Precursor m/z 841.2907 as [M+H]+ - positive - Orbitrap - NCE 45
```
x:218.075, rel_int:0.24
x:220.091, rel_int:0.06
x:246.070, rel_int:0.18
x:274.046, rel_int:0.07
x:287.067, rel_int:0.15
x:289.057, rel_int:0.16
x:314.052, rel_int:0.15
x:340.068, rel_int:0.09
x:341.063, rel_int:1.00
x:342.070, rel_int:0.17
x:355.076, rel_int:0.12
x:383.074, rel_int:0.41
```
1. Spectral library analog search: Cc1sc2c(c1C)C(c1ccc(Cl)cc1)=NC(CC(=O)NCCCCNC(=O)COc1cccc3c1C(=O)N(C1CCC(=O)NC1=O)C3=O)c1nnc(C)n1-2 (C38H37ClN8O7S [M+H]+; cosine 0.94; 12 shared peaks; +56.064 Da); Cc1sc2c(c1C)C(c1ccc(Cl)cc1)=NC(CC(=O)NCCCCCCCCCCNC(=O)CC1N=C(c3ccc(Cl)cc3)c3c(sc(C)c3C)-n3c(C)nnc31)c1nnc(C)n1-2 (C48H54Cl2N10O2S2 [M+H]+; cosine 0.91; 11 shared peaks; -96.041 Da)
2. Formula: C42H45ClN8O7S
3. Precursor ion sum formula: C42H46ClN8O7S+
4. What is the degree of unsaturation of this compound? 24
5. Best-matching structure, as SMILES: Cc1sc2c(c1C)C(c1ccc(Cl)cc1)=NC(CC(=O)NCCCCCCCCNC(=O)COc1cccc3c1C(=O)N(C1CCC(=O)NC1=O)C3=O)c1nnc(C)n1-2
6. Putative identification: dBET6
